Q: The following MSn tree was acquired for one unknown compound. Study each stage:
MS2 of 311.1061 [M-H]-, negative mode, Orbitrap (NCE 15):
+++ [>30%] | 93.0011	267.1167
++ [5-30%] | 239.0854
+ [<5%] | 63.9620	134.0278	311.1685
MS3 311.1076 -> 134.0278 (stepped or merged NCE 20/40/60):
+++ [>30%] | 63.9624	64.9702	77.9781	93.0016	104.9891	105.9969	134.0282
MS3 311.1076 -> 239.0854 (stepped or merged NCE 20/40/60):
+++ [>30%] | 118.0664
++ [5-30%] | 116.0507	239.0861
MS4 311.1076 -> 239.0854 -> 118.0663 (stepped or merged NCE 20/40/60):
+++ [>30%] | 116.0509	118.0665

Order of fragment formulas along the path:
C14H19N2O4S- -(C10H11NO2)-> C4H8NO2S-
C14H19N2O4S- -(C3H4O2)-> C11H15N2O2S- -(C3H7NO2S)-> C8H8N-
- Deduce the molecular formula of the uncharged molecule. C14H20N2O4S
- Structure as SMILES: CCS(=O)(=O)N1CCN(C(C(=O)O)c2ccccc2)CC1
